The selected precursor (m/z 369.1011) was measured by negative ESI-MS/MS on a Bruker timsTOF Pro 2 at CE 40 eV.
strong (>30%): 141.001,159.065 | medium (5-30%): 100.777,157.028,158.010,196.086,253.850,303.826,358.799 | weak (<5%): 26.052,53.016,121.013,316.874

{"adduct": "[M-H]-", "formula": "C18H18N4O3S", "fragments": "141.001 C6H5O2S-; 121.013 C7H5S-; 53.016 C2HN2-", "name": "2-(propane-2-sulfonyl)-N-[3-(4H-1,2,4-triazol-3-yl)phenyl]benzamide", "smiles": "CC(C)S(=O)(=O)c1ccccc1C(=O)Nc1cccc(-c2ncn[nH]2)c1"}
